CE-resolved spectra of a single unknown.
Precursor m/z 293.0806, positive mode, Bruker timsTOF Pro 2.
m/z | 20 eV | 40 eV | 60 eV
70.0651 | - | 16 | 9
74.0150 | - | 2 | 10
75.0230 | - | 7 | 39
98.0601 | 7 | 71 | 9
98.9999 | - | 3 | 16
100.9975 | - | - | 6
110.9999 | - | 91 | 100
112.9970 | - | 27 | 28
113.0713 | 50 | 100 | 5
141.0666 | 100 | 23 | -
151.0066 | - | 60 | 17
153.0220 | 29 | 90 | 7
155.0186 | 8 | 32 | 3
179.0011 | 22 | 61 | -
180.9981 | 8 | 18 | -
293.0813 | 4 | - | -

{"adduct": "[M+H]+", "fragments": "179.0011 C8H4ClN2O+; 153.0220 C7H6ClN2+; 151.0066 C7H4ClN2+; 113.0713 C5H9N2O+; 110.9999 C6H4Cl+; 98.0601 C5H8NO+; 75.0230 C6H3+; 70.0651 C4H8N+", "formula": "C13H13ClN4O2", "smiles": "CN1CCC(Nc2nc(-c3ccc(Cl)cc3)no2)C1=O"}
